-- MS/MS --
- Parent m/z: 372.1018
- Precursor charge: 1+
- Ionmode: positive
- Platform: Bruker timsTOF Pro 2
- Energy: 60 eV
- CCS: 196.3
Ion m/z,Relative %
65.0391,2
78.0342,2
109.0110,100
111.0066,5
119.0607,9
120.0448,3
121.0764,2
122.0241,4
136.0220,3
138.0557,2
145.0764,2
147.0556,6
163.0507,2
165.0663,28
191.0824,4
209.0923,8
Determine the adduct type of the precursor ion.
[M+H]+
Anyone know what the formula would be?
C18H17N3O4S
Putative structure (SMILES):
O=C(OCc1coc(-c2cccs2)n1)c1ccc(N2CCOCC2)nc1
